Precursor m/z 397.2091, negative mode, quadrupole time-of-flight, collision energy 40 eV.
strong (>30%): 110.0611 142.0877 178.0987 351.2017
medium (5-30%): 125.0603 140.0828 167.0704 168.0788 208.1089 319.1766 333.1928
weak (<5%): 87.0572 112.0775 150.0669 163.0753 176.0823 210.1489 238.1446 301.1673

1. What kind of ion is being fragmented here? [M+HCOO]-
2. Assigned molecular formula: C17H28N4O4
3. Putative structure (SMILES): COCC1(CC(=O)NCC2CC(c3nn(C)c(=O)n3C)CC2O)CC1
